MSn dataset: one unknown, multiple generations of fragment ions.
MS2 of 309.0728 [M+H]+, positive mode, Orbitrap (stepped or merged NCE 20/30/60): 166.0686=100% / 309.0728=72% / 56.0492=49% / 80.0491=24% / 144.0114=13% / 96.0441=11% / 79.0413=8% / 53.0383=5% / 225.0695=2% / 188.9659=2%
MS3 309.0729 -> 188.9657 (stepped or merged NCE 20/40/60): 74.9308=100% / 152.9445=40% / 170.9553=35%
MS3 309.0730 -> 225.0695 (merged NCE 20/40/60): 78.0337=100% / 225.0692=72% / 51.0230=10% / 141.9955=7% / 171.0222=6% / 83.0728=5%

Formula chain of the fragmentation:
C14H17N2O2S2+ -(C4H4S)-> C10H13N2O2S+
Formula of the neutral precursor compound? C14H16N2O2S2. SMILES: O=S(=O)(c1cccnc1)N1CCC(c2ccsc2)CC1.
